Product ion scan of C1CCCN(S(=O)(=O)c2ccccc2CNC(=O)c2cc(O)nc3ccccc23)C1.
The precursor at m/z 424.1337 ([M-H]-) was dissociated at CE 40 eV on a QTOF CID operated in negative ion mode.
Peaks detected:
{144.0453, 100.0} {424.1355, 72.2} {148.0434, 8.9} {143.0369, 6.9} {277.0988, 5.9} {275.0852, 5.1} {116.0496, 2.6}
